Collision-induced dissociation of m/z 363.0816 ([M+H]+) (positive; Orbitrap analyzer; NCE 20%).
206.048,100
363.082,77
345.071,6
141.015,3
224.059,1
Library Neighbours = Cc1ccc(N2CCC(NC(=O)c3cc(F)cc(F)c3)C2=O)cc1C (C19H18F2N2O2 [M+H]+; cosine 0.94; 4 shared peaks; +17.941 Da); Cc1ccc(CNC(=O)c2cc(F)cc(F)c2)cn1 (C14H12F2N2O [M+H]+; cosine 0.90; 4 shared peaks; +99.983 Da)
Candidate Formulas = C17H13ClF2N4O (-0.8 ppm), C12H19ClN6OS2 (-1.9 ppm), C13H14F3N4O3P (-3.4 ppm), C12H16ClFN6O2S (+4.2 ppm); 68 CHNOPSFCl formulas within 5 ppm
Formula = C17H13ClF2N4O
Fragments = 345.071 C17H12ClF2N4+, 206.048 C10H9ClN3+, 141.015 C7H3F2O+
Groups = amide; benzene ring; aryl fluoride; aryl chloride
Smiles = O=C(NCCc1nc(-c2ccc(Cl)cc2)n[nH]1)c1cc(F)cc(F)c1
